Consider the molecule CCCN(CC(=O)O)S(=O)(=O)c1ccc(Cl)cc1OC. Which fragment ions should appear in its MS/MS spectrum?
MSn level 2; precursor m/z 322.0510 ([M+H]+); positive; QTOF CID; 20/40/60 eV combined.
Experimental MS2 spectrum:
204.973=100 "C7H6ClO3S+"
111.000=64 "C6H4Cl+"
276.046=64 "C11H15ClNO3S+"
125.987=26
157.006=22
77.039=16 "C6H5+"
113.016=10 "C6H6Cl+"
75.023=9 "C6H3+"
72.081=8 "C4H10N+"
129.011=7 "C6H6ClO+"
94.042=6
152.038=5 "C4H10NO3S+"
93.034=5 "C6H5O+"
97.992=5
143.026=4 "C7H8ClO+"
139.006=3
74.015=3 "C6H2+"
